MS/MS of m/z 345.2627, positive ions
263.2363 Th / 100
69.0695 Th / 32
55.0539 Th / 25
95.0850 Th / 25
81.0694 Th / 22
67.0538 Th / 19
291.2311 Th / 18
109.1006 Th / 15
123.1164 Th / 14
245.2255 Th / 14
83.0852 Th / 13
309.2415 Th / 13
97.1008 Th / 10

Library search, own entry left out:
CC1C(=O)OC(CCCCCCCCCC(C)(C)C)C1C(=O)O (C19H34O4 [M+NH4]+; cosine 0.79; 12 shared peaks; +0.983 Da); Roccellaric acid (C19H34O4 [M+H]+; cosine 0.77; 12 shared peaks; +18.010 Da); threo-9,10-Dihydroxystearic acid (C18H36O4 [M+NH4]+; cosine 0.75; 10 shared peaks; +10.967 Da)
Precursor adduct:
[M+H]+
State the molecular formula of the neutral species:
C19H36O5
Write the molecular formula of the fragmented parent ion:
C19H37O5+
Can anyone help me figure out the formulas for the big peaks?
263.2363 C18H31O+; 69.0695 C5H9+; 55.0539 C4H7+
Loss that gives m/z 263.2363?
CH6O4
What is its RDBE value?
2
Which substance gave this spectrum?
bempedoic acid
Report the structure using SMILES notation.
CC(C)(CCCCCC(O)CCCCCC(C)(C)C(=O)O)C(=O)O
Instrument:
Orbitrap ID-X
Collision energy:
stepped or merged NCE 20/30/60
